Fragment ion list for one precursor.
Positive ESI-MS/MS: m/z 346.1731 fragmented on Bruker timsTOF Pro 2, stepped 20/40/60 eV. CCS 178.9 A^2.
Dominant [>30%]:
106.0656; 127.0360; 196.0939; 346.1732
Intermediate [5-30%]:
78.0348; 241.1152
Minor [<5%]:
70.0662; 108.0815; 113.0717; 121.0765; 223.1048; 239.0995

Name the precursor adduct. [M+H]+. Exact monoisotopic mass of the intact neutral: 345.1653. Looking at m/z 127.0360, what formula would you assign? C7H5F2+. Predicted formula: C19H21F2N3O. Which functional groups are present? lactam, secondary amine, benzene ring, pyridine, aryl fluoride. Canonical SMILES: CC(NC1CCCN(Cc2ccc(F)cc2F)C1=O)c1ccccn1.
